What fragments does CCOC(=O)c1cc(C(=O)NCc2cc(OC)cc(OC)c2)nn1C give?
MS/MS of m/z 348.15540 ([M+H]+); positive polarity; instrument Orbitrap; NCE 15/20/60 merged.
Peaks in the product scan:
TALL: [151.07526]
MEDIUM: [91.05393, 95.04885, 121.06463, 348.15612]
SHORT: [105.04444, 108.05672]
